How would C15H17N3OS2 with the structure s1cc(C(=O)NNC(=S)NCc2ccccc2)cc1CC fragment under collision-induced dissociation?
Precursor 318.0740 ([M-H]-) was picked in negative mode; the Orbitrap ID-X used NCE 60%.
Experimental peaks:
- major, >30%: 57.009 / 57.975 / 71.978 / 111.027 / 169.043
- moderate, 5-30%: 41.998 / 179.027
